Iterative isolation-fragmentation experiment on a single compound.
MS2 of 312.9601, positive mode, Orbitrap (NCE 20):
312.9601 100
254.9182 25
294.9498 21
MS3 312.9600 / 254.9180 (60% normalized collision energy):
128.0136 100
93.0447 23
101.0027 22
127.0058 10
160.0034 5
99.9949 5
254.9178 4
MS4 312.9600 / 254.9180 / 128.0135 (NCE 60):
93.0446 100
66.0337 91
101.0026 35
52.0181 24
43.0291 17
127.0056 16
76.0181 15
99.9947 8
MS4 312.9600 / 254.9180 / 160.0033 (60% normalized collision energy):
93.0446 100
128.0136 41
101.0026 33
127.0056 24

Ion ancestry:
C8H11ClIN2O+, minus C3H6O gives C5H5ClIN2+, minus I gives C5H5ClN2+
Question: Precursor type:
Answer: [M+H]+
Question: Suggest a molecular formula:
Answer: C8H10ClIN2O
Question: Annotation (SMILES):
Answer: CC(CO)Nc1cc(I)c(Cl)cn1
